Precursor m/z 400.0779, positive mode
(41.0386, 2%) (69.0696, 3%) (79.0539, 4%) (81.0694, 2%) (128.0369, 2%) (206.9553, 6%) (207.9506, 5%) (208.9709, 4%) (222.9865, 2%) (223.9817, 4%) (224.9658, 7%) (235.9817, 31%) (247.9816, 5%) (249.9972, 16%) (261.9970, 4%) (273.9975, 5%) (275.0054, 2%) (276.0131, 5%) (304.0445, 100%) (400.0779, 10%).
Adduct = [M+H]+
Formula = C18H18BrN5O
Precursor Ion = C18H19BrN5O+
Name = 6-bromo-2-{4-[(pyrazin-2-yloxy)methyl]piperidin-1-yl}quinazoline
Smiles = C1CN(c2ncc3cc(Br)ccc3n2)CCC1COc1cnccn1
Instrument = Orbitrap ID-X, MSn scans merged into one pseudo-MS2
Collision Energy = NCE 20/30/40/60 merged
